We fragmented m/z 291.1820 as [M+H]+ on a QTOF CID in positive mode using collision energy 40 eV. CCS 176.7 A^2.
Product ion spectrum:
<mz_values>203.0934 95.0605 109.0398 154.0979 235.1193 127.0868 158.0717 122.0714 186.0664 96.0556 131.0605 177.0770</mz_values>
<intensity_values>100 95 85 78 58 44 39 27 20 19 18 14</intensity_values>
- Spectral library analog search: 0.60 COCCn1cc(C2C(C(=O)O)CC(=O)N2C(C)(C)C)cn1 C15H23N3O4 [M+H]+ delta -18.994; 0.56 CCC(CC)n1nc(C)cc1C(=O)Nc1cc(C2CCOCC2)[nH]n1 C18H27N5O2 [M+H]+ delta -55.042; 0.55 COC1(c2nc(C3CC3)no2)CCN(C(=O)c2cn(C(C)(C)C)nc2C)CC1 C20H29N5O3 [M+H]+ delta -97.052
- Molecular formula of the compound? C15H22N4O2
- Which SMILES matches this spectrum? COCCn1cc(C2C(C#N)CC(=O)N2C(C)(C)C)cn1
